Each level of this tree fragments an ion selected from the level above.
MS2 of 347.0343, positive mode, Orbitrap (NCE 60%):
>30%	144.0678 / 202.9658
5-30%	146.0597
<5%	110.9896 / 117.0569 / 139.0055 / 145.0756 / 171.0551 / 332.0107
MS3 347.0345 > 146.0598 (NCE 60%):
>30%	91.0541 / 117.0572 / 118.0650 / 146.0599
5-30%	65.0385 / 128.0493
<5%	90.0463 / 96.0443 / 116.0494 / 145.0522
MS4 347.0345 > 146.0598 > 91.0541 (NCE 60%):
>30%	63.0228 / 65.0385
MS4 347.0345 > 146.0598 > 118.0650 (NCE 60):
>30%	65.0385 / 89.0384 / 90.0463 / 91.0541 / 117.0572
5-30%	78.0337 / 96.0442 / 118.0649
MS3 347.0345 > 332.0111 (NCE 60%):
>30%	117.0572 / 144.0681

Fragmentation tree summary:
C17H13Cl2N2O2+ -(CH3)-> C16H10Cl2N2O2+
ADDUCT	[M+H]+
FORMULA	C17H12Cl2N2O2
SMILES	COc1c(Cl)cc(C(=O)Nc2cccc3ncccc23)cc1Cl
